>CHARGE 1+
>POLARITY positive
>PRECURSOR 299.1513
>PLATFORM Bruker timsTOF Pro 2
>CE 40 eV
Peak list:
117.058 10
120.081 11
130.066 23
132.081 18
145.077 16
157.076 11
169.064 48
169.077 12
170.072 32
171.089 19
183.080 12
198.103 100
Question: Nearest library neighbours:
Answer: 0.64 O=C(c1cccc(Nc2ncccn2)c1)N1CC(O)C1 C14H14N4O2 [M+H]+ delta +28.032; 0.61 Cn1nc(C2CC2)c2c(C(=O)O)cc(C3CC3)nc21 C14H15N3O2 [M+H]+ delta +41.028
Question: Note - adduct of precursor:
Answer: [M+H]+
Question: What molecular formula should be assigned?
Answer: C16H18N4O2
Question: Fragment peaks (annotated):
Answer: 145.077 C9H9N2+; 132.081 C9H10N+; 130.066 C9H8N+
Question: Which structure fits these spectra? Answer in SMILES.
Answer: CCOC(=O)c1cnc(N2CCC(c3ccncc3)C2)cn1
